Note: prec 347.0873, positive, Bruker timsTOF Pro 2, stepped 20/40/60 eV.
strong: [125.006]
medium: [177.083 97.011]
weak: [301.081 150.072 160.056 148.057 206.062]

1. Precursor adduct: [M+H]+
2. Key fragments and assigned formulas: 177.083 C10H10FN2+
3. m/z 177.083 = C10H10FN2+
4. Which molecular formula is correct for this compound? C17H15FN2O3S
5. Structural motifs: carboxylic acid; amide; benzene ring; indole; thiophene; aryl fluoride
6. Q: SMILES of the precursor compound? Cc1ccsc1C(=O)NC(Cc1c[nH]c2cc(F)ccc12)C(=O)O
